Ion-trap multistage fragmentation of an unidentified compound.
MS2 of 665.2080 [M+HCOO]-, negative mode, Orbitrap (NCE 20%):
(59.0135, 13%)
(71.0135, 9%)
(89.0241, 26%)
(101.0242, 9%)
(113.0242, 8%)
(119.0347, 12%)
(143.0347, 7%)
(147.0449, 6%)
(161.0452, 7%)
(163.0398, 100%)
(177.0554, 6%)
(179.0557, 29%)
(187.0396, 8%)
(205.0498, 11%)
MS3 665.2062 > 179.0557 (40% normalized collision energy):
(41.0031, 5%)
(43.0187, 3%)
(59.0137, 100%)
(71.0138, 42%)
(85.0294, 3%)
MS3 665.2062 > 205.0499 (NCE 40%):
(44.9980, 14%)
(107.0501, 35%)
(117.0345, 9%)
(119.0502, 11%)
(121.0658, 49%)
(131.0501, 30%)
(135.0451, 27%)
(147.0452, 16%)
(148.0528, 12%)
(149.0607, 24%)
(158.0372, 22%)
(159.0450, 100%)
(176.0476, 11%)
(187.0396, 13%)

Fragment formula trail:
C31H37O16- -(C25H26O10)-> C6H11O6-
C31H37O16- -(C20H28O12)-> C11H9O4-
1. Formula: C30H36O14
2. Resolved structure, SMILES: CC1=CC(=O)C2(OC3OC(C)C(O)C(OC(=O)C=Cc4ccccc4)C3O)C=COC(OC3OC(CO)C(O)C(O)C3O)C12
